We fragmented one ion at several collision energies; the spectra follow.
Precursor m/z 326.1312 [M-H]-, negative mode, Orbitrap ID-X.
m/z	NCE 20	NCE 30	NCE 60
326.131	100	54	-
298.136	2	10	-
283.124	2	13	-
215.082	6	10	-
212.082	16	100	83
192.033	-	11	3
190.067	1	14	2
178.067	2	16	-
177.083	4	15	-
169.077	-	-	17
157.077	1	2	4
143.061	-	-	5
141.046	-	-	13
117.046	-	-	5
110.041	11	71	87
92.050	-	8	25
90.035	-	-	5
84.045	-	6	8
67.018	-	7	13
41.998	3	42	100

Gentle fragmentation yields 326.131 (C18H17FN3O2-) as the main ion, while stronger fragmentation makes 41.998 (CNO-) the main ion.
{"fragments": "283.124 C17H16FN2O-; 215.082 C12H11N2O2-; 212.082 C12H10N3O-; 177.083 C10H10FN2-; 169.077 C11H9N2-; 141.046 C9H5N2-; 110.041 C6H5FN-; 92.050 C6H6N-", "formula": "C18H18FN3O2", "smiles": "O=C(Nc1cccc(F)c1)NC1CCCN(c2ccccc2)C1=O"}
